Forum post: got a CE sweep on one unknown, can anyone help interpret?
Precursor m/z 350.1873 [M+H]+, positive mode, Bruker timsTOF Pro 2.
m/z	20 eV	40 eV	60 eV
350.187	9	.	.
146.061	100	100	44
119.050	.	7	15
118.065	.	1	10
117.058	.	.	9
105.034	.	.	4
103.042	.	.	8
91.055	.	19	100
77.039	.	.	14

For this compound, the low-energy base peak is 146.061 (C9H8NO+) and the high-energy base peak is 91.055 (C7H7+).
FRAGMENTS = 146.061 C9H8NO+, 119.050 C8H7O+, 91.055 C7H7+, 77.039 C6H5+
FORMULA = C21H23N3O2
SMILES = COc1ccc(CNC2CCN(C(=O)Cc3ccccc3)C2)cc1C#N
